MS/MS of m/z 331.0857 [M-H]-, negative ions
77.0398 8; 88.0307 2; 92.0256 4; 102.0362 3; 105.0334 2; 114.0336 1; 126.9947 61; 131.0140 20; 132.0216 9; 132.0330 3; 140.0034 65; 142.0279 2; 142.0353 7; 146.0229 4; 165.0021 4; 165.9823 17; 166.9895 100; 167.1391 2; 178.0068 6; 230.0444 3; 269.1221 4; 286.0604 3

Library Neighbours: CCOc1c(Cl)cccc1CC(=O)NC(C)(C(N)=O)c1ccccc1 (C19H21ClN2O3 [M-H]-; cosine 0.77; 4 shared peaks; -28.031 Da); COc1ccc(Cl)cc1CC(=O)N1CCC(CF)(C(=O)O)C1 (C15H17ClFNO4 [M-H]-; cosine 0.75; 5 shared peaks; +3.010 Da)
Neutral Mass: 332.0928
Formula: C17H17ClN2O3
Smiles: COc1ccc(Cl)cc1CC(=O)NC(C(N)=O)c1ccccc1
Instrument: Bruker timsTOF Pro 2
Collision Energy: 60 eV
Ccs: 176.6
